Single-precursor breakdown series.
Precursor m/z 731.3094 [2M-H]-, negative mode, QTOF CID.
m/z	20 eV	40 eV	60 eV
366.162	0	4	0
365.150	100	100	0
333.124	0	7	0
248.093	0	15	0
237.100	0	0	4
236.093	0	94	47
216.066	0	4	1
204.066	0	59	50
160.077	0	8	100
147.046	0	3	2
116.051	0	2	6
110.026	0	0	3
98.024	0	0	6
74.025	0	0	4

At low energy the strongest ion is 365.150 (C21H21N2O4-), but at high energy 160.077 (C10H10NO-) outgrows it.
Fragments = 365.150 C21H21N2O4-; 248.093 C13H14NO4-; 236.093 C12H14NO4-; 204.066 C11H10NO3-; 160.077 C10H10NO-
Formula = C21H22N2O4
Smiles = COC(=O)C(Cc1c[nH]c2ccccc12)NC(=O)CCc1ccccc1O
